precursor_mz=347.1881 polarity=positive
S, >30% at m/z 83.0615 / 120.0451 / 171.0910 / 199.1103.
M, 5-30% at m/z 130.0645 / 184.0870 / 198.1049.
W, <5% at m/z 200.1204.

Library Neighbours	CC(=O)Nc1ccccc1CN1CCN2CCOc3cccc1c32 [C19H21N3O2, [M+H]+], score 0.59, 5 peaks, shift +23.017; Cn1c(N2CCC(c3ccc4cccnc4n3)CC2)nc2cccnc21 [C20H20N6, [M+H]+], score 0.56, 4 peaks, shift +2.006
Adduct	[M+H-H2O]+
Formula	C21H24N4O2
Precursor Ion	C21H23N4O+
Fragments	171.0910 C11H11N2+; 130.0645 C9H8N+; 120.0451 C7H6NO+; 83.0615 C4H7N2+
Rdbe	12
Smiles	Cc1cc(CNC2CCOC2c2nccn2C)ccc1Oc1cccnc1
Name	(2S,3S)-2-(1-methyl-1H-imidazol-2-yl)-N-{[3-methyl-4-(pyridin-3-yloxy)phenyl]methyl}oxolan-3-amine
Instrument	Bruker timsTOF Pro 2
Collision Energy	40 eV
Ccs	199.9
